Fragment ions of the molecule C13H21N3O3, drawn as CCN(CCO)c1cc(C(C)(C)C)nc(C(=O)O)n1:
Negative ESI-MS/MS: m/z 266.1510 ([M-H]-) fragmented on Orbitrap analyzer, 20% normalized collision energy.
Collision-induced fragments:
| m/z | rel. int. | ion |
|---|---|---|
| 135.0921 | 3 | C8H11N2- |
| 164.1187 | 5 | C9H14N3- |
| 178.1343 | 6 | C10H16N3- |
| 192.1499 | 12 | C11H18N3- |
| 194.1292 | 19 | C10H16N3O- |
| 222.1606 | 29 | C12H20N3O- |
| 236.1397 | 5 | C12H18N3O2- |
| 266.1503 | 100 | C13H20N3O3- |
